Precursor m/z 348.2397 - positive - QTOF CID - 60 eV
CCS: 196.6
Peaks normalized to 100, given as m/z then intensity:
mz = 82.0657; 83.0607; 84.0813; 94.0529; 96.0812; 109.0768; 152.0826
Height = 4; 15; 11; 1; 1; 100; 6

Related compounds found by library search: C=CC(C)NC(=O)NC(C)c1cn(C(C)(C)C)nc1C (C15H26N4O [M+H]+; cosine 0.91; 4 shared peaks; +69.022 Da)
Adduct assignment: [M+H]+
Neutral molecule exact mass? 347.2321
Molecular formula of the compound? C18H29N5O2
Annotated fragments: 109.0768 C6H9N2+, 84.0813 C5H10N+, 83.0607 C4H7N2+
Which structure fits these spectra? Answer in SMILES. Cc1nn(C(C)(C)C)cc1C(C)NC(=O)N1CC(=O)N(CC2CC2)C1
